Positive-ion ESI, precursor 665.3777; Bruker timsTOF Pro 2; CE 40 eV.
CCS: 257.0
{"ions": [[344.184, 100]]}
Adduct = [2M+Na]+
Formula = C18H27NO4
Precursor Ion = C36H54N2NaO8+
